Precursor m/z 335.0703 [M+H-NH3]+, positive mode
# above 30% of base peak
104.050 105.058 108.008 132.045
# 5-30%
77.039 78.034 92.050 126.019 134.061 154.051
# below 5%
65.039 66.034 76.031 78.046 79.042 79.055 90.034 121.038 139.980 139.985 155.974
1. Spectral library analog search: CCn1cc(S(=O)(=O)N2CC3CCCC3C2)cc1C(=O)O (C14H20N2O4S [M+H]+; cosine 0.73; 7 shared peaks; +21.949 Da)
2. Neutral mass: 351.0889
3. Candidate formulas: C7H17Cl2F2N9O (-1.6 ppm), C15H17N3O5S (+1.9 ppm), C15H24Cl2NO2P (-7.4 ppm), C11H10F5N7O (+8.2 ppm), C14H16F3NO6 (-9.7 ppm); 100 CHNOPSFCl formulas within 10 ppm
4. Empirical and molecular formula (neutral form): C15H17N3O5S
5. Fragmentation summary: 132.045 C8H6NO+; 108.008 C5H2NO2+; 105.058 C7H7N+; 104.050 C7H6N+; 92.050 C6H6N+
6. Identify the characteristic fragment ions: 77.039 = phenyl
7. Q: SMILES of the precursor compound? c1c(S(=O)(=O)N(C)c2ccc(C(N)=O)cc2)cc(C(=O)O)n1CC
8. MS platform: Bruker timsTOF Pro 2
9. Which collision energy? 60 eV
10. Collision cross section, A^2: 176.4
